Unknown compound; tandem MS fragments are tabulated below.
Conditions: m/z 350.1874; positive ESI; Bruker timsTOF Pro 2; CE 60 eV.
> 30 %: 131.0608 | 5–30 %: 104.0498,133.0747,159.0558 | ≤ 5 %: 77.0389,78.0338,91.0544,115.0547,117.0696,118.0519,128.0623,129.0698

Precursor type [M+H]+; M(neutral) = 350.1874 - 1.0073 = 349.1801 Da.
Only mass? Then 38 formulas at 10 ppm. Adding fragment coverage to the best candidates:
C18H24FN3O3 -0.1 ppm, 94%
C21H23N3O2 +3.1 ppm, 94%
C18H27N3O2S -6.5 ppm, 94%
C16H21F2N7 -7.2 ppm, 88%
C14H20FN9O +7.6 ppm, 94%
Tied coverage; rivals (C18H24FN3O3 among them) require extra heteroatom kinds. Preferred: C21H23N3O2, +3.1 ppm, RDBE 12.
Fragment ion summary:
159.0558 C9H7N2O+, loss of C12H17NO
133.0747 C8H9N2+, loss of C13H15NO2
131.0608 C8H7N2+, loss of C13H17NO2
104.0498 C7H6N+, loss of C14H18N2O2
91.0544 C7H7+, loss of C14H17N3O2; benzyl/tropylium
Parts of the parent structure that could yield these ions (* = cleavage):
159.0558 *C(=O)Cc1c[nH]c2ncccc12
133.0747 *Cc1c[nH]c2ncccc12
131.0608 *Cc1c[nH]c2ncccc12
91.0544 *C(*)c1ccccc1
The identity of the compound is O=C(Cc1c[nH]c2ncccc12)N1CCC(c2ccccc2)C(CO)C1, formula C21H23N3O2.
